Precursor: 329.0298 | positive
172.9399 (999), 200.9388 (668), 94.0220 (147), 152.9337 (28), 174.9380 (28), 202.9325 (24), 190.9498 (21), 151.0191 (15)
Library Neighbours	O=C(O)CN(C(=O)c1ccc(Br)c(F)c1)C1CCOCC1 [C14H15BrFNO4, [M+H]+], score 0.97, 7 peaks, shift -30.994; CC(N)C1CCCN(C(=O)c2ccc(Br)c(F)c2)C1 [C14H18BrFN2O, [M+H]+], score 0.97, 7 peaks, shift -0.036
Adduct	[M+H]+
Formula	C13H14BrFN2O2
Fragments	172.9399 C6H3BrF+; 94.0220 C6H3F+
Groups	amide, benzene ring, piperidine, aryl fluoride, aryl bromide
Smiles	NC(=O)C1CCCN(C(=O)c2ccc(Br)c(F)c2)C1
Instrument	Bruker timsTOF Pro 2
Collision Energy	60 eV
Ccs	162.2
